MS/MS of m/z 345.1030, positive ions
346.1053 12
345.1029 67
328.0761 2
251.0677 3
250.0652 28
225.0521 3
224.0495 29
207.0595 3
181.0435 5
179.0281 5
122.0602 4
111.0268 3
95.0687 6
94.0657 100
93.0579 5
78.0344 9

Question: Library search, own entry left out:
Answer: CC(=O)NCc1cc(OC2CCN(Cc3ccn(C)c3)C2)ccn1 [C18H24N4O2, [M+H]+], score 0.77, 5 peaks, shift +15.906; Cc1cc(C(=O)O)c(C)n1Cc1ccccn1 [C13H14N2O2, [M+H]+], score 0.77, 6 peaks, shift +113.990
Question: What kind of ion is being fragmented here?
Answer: [M+H]+
Question: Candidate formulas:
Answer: C16H16N4O3S (+4.1 ppm), C13H26ClO4PS (-6.0 ppm), C13H12N8O4 (-7.1 ppm), C10H18ClF5N2O3 (+9.0 ppm), C17H19ClF2O3 (-9.8 ppm); 93 CHNOPSFCl formulas within 10 ppm
Question: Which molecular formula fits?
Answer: C16H16N4O3S
Question: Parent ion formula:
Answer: C16H17N4O3S+
Question: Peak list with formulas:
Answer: 250.0652 C11H12N3O2S+; 224.0495 C9H10N3O2S+; 94.0657 C6H8N+
Question: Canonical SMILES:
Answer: Cc1oc(C(N)=O)cc1-c1csc(NC(=O)C(C)n2cccc2)n1
Question: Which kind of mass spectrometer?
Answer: Bruker timsTOF Pro 2
Question: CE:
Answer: 20/40/60 eV combined
